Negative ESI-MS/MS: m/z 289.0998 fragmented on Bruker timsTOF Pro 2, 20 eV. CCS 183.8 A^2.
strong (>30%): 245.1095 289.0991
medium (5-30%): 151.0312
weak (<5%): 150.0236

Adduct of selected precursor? [M-H]-. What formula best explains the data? C15H15FN2O3. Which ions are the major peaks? 245.1095 C14H14FN2O-; 151.0312 C7H4FN2O-; 150.0236 C7H3FN2O-. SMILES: OC(=O)C12CCCC1CN(c1nc3cc(F)ccc3o1)C2.
